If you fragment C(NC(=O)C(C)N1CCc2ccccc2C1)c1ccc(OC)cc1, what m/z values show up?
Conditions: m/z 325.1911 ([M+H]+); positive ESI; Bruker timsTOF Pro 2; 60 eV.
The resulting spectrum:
121.065 100 C8H9O+
160.113 92 C11H14N+
117.070 66 C9H9+
91.054 36 C7H7+
115.055 32 C9H7+
105.070 24 C8H9+
77.039 23 C6H5+
130.066 20 C9H8N+
78.046 18 C6H6+
128.062 14 C10H8+
119.086 14 C9H11+
158.097 11 C11H12N+
132.081 10 C9H10N+
145.089 10 C10H11N+
144.081 7 C10H10N+
Collision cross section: 185.2
